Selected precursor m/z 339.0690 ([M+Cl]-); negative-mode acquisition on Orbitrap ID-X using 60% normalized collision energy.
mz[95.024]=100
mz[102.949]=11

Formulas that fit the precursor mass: C14H22ClO3P (+0.3 ppm), C14H16N4O2S (+0.7 ppm), C10H19ClF2N2O4 (-1.8 ppm), C11H23ClFO4P (-3.5 ppm), C12H21N2O3PS (-4.8 ppm); 26 CHNOPSFCl formulas within 5 ppm. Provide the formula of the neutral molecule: C14H16N4O2S. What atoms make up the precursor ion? C14H16ClN4O2S-.
